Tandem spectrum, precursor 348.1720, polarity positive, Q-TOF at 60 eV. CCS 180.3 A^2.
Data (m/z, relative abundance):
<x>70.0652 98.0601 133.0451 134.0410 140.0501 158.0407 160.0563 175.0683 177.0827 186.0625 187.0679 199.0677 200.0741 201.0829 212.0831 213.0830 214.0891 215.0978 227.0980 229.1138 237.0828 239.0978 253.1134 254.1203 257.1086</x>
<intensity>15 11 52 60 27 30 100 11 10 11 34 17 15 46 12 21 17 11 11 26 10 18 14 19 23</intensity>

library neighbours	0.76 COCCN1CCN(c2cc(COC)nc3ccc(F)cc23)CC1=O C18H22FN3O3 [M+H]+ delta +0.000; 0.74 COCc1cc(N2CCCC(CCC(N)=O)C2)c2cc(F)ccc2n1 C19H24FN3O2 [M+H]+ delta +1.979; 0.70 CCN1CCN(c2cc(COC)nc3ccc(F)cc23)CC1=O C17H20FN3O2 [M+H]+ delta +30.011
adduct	[M+H]+
candidate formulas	C18H22FN3O3 (+0.6 ppm), C19H26NO3P (-0.9 ppm), C13H26ClN7S (-3.4 ppm), C18H22F5N (-7.3 ppm), C10H23F2N5O6 (+8.9 ppm); 49 CHNOPSFCl formulas within 10 ppm
formula	C18H22FN3O3
fragments	229.1138 C14H14FN2+; 201.0829 C12H10FN2+; 187.0679 C11H8FN2+; 160.0563 C10H7FN+; 158.0407 C10H5FN+
smiles	COCc1cc(N2CCCC(O)(CC(N)=O)C2)c2cc(F)ccc2n1
name	2-{1-[6-fluoro-2-(methoxymethyl)quinolin-4-yl]-3-hydroxypiperidin-3-yl}acetamide
